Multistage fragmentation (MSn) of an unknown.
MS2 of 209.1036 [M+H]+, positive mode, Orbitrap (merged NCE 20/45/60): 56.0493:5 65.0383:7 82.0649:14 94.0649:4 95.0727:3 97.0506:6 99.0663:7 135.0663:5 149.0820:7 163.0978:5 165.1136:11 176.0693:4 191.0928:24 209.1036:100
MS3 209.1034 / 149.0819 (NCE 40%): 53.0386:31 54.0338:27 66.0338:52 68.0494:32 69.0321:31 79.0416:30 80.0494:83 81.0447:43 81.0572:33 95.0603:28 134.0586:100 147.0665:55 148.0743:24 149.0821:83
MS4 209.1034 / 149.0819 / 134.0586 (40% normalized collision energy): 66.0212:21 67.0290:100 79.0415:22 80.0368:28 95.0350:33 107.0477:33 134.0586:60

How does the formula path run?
C9H13N4O2+, minus C2H4O2 gives C7H9N4+, minus CH3 gives C6H6N4+
formula: C9H12N4O2
smiles: CC1=C(C(=O)O)C(C)n2ncnc2N1C
